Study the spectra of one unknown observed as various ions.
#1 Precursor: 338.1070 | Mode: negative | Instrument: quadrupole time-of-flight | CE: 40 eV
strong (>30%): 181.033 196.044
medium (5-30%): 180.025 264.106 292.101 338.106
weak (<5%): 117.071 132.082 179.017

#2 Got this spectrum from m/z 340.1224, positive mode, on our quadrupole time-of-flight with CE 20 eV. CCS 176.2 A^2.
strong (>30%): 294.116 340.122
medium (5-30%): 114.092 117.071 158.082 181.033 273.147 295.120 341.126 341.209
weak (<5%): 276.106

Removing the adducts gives 339.1143 from 338.1070 as [M-H]-; 339.1151 from 340.1224 as [M+H]+.
{"formula": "C16H21NO5S", "fragments": "from the [M-H]- precursor, 292.101 C15H18NO3S-, 264.106 C14H18NO2S-, 196.044 C9H10NO2S-, 181.033 C9H9O2S-, 180.025 C9H8O2S-", "smiles": "O=C(O)C(O)C1CCN(S(=O)(=O)c2ccc3c(c2)CCC3)CC1", "name": "2-[1-(2,3-dihydro-1H-indene-5-sulfonyl)piperidin-4-yl]-2-hydroxyacetic acid"}
